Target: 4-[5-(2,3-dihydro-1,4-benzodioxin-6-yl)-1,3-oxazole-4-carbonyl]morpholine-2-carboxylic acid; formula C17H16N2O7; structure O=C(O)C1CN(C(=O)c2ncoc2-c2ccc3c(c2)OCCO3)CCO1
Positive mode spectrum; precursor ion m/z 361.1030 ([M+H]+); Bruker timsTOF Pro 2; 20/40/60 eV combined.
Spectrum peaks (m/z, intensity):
w (≤ 5 %) at m/z 175.0396, 146.0603, 135.0444, 107.0125.
m (5–30 %) at m/z 361.1044, 202.0506, 163.0392, 148.0419.
s (> 30 %) at m/z 230.0454, 174.0553, 147.0444.
CCS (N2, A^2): 179.5
